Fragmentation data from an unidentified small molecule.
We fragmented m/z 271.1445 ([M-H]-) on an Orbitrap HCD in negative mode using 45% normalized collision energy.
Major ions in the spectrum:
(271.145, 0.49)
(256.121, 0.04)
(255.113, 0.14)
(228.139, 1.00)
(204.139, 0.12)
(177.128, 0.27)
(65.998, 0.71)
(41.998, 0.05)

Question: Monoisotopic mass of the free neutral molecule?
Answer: 272.1525
Question: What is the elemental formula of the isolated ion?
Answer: C16H19N2O2-
Question: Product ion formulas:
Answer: 255.113 C15H15N2O2-, 228.139 C15H18NO-, 204.139 C13H18NO-, 177.128 C12H17O-, 65.998 C3NO-
Question: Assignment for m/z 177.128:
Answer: C12H17O-
Question: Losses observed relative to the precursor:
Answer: CHNO (isocyanic acid) to 228.139
Question: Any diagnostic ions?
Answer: 41.998 = cyanate
Question: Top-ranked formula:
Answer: C16H20N2O2
Question: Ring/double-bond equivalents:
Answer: 8
Question: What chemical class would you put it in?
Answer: Phenylpropanoids and polyketides > Cinnamic acids and derivatives > Hydroxycinnamic acids and derivatives
Question: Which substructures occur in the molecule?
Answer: amide, phenol, nitrile, benzene ring
Question: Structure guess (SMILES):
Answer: CC(C)c1cc(C=C(C#N)C(N)=O)cc(C(C)C)c1O
